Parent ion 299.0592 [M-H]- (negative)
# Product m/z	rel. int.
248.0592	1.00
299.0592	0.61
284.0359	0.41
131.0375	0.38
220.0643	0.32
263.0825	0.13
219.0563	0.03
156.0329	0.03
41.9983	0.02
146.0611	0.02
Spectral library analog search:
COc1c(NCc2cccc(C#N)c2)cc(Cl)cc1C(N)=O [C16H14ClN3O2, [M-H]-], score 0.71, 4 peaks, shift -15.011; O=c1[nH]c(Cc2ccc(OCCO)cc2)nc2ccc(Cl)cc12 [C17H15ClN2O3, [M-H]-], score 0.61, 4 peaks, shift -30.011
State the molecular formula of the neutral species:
C16H13ClN2O2
Which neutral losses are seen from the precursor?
CH3 (a methyl radical) to 284.0359; ClH (hydrogen chloride) to 263.0825
What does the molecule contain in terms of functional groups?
amide; methoxy; benzene ring; indole; aryl chloride
Best-matching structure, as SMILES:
c12ccc(OC)cc1cc(C(=O)Nc1ccccc1Cl)[nH]2
Instrument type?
Orbitrap ID-X, MSn scans merged into one pseudo-MS2
Which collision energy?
merged NCE 20/30/40/60
